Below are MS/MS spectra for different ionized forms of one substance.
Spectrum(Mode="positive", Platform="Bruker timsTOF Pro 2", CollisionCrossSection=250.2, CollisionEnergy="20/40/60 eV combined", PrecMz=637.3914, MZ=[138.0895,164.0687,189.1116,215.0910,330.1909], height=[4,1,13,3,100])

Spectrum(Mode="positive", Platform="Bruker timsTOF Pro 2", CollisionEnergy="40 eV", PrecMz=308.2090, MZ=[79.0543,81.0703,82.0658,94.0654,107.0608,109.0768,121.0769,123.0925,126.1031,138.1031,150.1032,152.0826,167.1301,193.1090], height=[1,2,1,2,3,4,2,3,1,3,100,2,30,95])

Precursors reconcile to 307.2011 from 637.3914 as [2M+Na]+, 307.2017 from 308.2090 as [M+H]+.
formula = C15H25N5O2
fragments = from the [M+H]+ precursor, 193.1090 C9H13N4O+, 167.1301 C8H15N4+, 150.1032 C8H12N3+, 138.1031 C7H12N3+, 109.0768 C6H9N2+
smiles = c1c(C)nc(N(C)C)nc1CNC(=O)NCCC1(O)CCC1
